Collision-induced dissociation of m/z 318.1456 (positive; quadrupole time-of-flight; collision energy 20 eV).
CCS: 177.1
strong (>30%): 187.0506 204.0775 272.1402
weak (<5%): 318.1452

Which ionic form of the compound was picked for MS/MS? [M+H]+. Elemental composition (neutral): C16H19N3O4. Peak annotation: 272.1402 C15H18N3O2+, 204.0775 C10H10N3O2+, 187.0506 C10H7N2O2+. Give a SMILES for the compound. CCC(C)C(NC(=O)c1cc(-c2ccccc2O)[nH]n1)C(=O)O. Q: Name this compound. (2S,3S)-2-{[5-(2-hydroxyphenyl)-1H-pyrazol-3-yl]formamido}-3-methylpentanoic acid.
